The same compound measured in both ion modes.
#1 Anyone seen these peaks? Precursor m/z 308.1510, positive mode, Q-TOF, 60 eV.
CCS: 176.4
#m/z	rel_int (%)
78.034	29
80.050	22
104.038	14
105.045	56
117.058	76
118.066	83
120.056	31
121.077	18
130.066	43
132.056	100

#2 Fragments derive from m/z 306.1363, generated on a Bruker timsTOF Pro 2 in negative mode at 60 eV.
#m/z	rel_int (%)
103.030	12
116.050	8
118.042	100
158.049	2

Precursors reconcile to 307.1437 from 308.1510 as [M+H]+, 307.1436 from 306.1363 as [M-H]-.
Formula: C17H17N5O. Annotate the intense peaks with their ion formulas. from the [M+H]+ precursor, 132.056 C7H6N3+, 130.066 C9H8N+, 118.066 C8H8N+, 117.058 C8H7N+, 105.045 C6H5N2+. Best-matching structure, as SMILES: CN1C(=O)CC(CNc2ccncc2C#N)C1c1cccnc1.
